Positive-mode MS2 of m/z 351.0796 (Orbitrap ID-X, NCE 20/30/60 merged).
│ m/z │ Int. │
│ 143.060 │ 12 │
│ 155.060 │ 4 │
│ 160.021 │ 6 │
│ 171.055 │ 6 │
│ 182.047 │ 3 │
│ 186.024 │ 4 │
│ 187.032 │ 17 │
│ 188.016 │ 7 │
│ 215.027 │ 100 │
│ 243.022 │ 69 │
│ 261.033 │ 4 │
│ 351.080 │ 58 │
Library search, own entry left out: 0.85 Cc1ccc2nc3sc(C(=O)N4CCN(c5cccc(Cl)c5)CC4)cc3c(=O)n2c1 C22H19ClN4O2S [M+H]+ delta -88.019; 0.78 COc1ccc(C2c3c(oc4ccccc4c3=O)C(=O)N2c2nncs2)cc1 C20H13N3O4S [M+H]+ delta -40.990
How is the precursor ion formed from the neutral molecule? [M+H]+
Neutral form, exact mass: 350.0725
Which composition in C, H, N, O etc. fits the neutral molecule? C19H14N2O3S
Fragment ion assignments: 243.022 C12H7N2O2S+; 215.027 C11H7N2OS+; 187.032 C10H7N2S+
What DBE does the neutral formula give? 14
Which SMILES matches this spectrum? Cc1cccc(OC(=O)c2sc3nc(-c4ccco4)ccc3c2N)c1
